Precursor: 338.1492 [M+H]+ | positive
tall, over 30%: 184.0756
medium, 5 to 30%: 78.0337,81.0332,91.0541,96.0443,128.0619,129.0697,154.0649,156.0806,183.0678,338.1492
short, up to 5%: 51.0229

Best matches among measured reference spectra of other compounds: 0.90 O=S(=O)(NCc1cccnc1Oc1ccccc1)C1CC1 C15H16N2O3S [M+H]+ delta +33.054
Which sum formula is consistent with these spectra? C19H19N3O3
Precursor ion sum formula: C19H20N3O3+
Annotated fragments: 184.0756 C12H10NO+, 156.0806 C11H10N+, 96.0443 C5H6NO+
Proposed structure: CN(Cc1cccnc1Oc1ccccc1)C(=O)NCc1ccco1
Title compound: 3-[(FURAN-2-YL)METHYL]-1-METHYL-1-[(2-PHENOXYPYRIDIN-3-YL)METHYL]UREA
Which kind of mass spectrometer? Orbitrap ID-X, MSn scans merged into one pseudo-MS2
CE: NCE 20/30/40/60 merged
